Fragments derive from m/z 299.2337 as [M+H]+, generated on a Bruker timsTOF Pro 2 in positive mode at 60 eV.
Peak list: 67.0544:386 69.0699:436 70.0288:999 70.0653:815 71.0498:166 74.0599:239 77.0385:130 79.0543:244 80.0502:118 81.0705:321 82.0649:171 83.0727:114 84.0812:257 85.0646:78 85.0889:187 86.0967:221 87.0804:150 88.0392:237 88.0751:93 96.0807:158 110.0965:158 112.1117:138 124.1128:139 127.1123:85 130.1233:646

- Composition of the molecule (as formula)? C16H30N2O3
- Best-matching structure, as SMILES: N(CCCC1CCCCO1)C(=O)N1CCOC(C)(CC)C1
